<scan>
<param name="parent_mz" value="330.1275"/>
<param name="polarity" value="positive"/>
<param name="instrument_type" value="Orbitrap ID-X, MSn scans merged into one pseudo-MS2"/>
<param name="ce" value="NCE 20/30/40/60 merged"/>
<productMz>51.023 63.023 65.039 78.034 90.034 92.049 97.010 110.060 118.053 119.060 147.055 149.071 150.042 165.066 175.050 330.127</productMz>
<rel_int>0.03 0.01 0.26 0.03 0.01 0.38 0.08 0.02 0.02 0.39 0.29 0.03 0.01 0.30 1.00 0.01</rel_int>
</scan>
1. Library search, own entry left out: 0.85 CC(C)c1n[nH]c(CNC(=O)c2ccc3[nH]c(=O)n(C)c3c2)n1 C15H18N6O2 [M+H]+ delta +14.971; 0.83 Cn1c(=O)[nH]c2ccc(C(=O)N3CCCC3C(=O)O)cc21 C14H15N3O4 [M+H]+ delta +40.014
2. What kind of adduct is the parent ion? [M+H]+
3. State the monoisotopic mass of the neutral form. 329.1198
4. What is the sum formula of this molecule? C17H19N3O2S
5. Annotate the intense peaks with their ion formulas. 175.050 C9H7N2O2+; 149.071 C8H9N2O+; 147.055 C8H7N2O+; 119.060 C7H7N2+; 97.010 C5H5S+
6. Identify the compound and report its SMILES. c1csc(CC(C)CNC(=O)c2ccc3[nH]c(=O)n(C)c3c2)c1
